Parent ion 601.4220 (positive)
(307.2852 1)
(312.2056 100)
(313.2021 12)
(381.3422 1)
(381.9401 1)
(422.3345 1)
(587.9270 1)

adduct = [2M+Na]+
formula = C17H27N3O
fragments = 312.2056 C17H27N3NaO+
instrument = Bruker timsTOF Pro 2
collision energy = 40 eV
ccs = 257.5
